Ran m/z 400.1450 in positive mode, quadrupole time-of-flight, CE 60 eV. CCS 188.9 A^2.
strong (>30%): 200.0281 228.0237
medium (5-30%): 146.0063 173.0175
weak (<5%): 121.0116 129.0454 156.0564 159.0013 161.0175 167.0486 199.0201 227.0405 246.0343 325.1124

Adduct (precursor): [M+H]+. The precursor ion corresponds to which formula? C19H22N5O3S+. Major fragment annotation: 228.0237 C11H6N3OS+, 200.0281 C10H6N3S+. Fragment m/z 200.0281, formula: C10H6N3S+. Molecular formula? C19H21N5O3S. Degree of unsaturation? 12. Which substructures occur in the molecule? amide, carbamate, piperidine, thiophene, pyrazole, pyrimidine. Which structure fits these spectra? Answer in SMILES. c1(C(=O)N2CCCCC2COC(=O)NC)cnn2c(-c3cccs3)ccnc12.
